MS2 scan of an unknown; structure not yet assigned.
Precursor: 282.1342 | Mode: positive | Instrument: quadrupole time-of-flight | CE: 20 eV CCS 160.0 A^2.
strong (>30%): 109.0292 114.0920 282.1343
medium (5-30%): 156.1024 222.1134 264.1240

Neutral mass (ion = [M+H]+): 282.1342 - 1.0073 = 281.1269 Da.
Got 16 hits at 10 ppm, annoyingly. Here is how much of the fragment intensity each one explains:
C14H19NO5 +2.1 ppm, 100%
C12H16FN5O2 -6.7 ppm, 97%
C13H20N3O2P -8.5 ppm, 93%
C14H19NO5 was retained as the molecular formula: +2.1 ppm, RDBE 6, best fragment agreement.
Assign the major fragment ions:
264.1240 C14H18NO4+, loss of water (H2O)
222.1134 C12H16NO3+, loss of acetic acid (C2H4O2)
156.1024 C8H14NO2+, loss of C6H6O3
114.0920 C6H12NO+, loss of C8H8O4
109.0292 C6H5O2+, loss of C8H15NO3
Identified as 3-[1-(2-methylfuran-3-yl)-N-[(oxolan-2-yl)methyl]formamido]propanoic acid (C14H19NO5); SMILES: Cc1occc1C(=O)N(CCC(=O)O)CC1CCCO1
